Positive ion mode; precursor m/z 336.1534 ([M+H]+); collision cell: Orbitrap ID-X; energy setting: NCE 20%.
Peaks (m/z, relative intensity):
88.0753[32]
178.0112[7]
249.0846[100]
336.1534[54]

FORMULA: C14H20F3N3O3
SMILES: Cc1noc(C(F)(F)F)c1C(=O)NCC(C)(C)N1CCOCC1
